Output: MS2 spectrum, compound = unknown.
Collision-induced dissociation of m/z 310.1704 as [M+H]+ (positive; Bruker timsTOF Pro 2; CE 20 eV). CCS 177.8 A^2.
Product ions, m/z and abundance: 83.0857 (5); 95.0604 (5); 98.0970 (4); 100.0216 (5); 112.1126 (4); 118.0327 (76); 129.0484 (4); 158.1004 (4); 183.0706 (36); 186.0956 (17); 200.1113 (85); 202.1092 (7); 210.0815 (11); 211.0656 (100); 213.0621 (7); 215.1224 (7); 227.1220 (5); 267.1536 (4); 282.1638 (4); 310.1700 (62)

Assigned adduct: [M+H]+. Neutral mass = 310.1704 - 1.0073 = 309.1631 Da.
Candidates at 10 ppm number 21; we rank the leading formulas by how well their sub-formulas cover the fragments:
C14H23N5OS +2.6 ppm, 98%
C12H28N3O2PS -2.8 ppm, 92%
C9H18F3N9 -1.9 ppm, 63%
Looks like C14H23N5OS is the answer: fragments fit, +2.6 ppm, RDBE 6.
Fragment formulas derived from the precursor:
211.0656 C8H11N4OS+, loss of C6H13N
210.0815 C8H12N5S+, loss of C6H12O
200.1113 C10H18NOS+, loss of C4H6N4
186.0956 C9H16NOS+, loss of C5H8N4
183.0706 C7H11N4S+, loss of C7H13NO
118.0327 C4H8NOS+, loss of C10H16N4
83.0857 C6H11+, loss of C8H13N5OS
Substructure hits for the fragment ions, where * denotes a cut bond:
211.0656 *C(=O)C(C)SCc1nnnn1C1CC1
200.1113 *CSC(C)C(=O)NC1CCCCC1
186.0956 *SC(C)C(=O)NC1CCCCC1
183.0706 *C(C)SCc1nnnn1C1CC1
Record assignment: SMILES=C1CCCCC1NC(=O)C(C)SCc1nnnn1C1CC1; formula=C14H23N5OS
